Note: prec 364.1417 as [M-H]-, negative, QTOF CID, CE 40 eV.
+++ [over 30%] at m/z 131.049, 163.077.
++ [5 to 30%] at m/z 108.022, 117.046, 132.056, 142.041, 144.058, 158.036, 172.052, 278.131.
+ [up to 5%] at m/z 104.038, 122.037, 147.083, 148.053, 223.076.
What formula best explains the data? C19H19N5O3
Q: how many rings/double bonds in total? 13
Structure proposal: CC1(C)Cc2cccc(OCC(=O)Nc3cccc(-n4cnnn4)c3)c2O1
Record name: 2-[(2,2-dimethyl-2,3-dihydro-1-benzofuran-7-yl)oxy]-N-[3-(1H-1,2,3,4-tetrazol-1-yl)phenyl]acetamide
